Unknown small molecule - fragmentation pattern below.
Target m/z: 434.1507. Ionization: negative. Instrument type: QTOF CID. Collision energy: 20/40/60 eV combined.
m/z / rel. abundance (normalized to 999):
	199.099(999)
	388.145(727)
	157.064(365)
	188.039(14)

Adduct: [M+HCOO]-
Formula: C18H23N5O3S
Smiles: CS(=O)(=O)CC1(CNC(=O)N2CCn3c(nnc3-c3ccccc3)C2)CC1
